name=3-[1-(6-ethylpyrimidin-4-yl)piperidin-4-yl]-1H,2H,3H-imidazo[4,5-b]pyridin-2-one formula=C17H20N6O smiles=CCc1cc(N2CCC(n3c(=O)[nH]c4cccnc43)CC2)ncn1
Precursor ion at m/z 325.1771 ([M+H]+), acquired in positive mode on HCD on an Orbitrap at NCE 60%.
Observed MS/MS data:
dominant [> 30 %]: 136.087 [C7H10N3+] | intermediate [5–30 %]: 67.054 [C5H7+] 124.087 [C6H10N3+] 136.051 [C6H6N3O+] 162.103 [C9H12N3+] 174.066 [C9H8N3O+] 190.134 [C11H16N3+] | minor [≤ 5 %]: 107.060 [C6H7N2+] 137.095 [C7H11N3+] 202.098 [C11H12N3O+]
